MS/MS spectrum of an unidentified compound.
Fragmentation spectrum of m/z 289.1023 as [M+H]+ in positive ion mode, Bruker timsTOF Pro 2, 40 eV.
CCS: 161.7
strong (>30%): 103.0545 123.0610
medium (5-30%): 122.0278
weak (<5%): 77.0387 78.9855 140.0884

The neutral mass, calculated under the [M+H]+ assumption, is 289.1023 - 1.0073 = 288.0950 Da.
Accurate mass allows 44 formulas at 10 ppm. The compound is C12H17FN2O3S (+2.2 ppm, 5 rings plus double bonds).
Identify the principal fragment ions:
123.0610 C8H8F+, loss of C4H10N2O3S
122.0278 C3H8NO2S+, loss of C9H10FNO
103.0545 C8H7+, loss of C4H11FN2O3S
77.0387 C6H5+, loss of C6H13FN2O3S; phenyl
What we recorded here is N-[2-(4-fluorophenyl)ethyl]-2-methanesulfonamidopropanamide, with formula C12H17FN2O3S and SMILES CC(NS(C)(=O)=O)C(=O)NCCc1ccc(F)cc1.
